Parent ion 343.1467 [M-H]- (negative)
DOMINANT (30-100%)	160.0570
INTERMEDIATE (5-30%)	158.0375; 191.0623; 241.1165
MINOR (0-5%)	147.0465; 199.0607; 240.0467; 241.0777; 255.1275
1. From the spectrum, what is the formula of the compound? C19H21FN2O3
2. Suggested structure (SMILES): Cc1nc2cc(F)ccc2cc1C(=O)N1CCCCC1CCC(=O)O
3. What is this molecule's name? 3-[1-(7-fluoro-2-methylquinoline-3-carbonyl)piperidin-2-yl]propanoic acid
4. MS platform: Bruker timsTOF Pro 2
5. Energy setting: 60 eV
6. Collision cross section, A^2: 255.6
